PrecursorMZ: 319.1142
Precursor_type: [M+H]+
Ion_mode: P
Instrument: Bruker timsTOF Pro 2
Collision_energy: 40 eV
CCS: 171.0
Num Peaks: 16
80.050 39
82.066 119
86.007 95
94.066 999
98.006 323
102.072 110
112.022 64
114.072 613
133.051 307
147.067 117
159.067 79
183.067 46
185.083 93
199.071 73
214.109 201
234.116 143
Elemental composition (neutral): C14H15FN6S
Predicted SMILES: C1C(F)CC(CNc2cnc(C#N)cn2)N1Cc1nccs1
